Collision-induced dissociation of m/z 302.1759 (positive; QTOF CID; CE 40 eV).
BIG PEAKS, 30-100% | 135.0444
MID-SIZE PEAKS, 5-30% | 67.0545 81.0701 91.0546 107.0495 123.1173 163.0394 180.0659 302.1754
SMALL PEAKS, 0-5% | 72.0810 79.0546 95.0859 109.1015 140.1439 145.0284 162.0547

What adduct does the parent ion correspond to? [M+H]+
Based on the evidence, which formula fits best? C18H23NO3
Identified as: rac-4-{2-[(3aR,6aR)-3,3-dimethyl-octahydrocyclopenta[b]pyrrol-1-yl]-2-oxoethyl}benzoic acid
2D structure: CC1(C)CN(C(=O)Cc2ccc(C(=O)O)cc2)C2CCCC21
